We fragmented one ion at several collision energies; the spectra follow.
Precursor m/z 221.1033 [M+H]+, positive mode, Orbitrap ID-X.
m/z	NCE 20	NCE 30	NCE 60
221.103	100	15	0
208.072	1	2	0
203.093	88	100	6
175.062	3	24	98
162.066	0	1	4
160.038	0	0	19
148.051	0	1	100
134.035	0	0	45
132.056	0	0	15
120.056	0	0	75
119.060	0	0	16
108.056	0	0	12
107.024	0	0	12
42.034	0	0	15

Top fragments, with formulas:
203.093 C10H11N4O+; 175.062 C8H7N4O+; 160.038 C7H4N4O+; 132.056 C7H6N3+; 107.024 C5H3N2O+
Chemical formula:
C10H12N4O2
Structural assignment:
C(=O)(O)c1cn(CC)nc1-c1cnn(C)c1
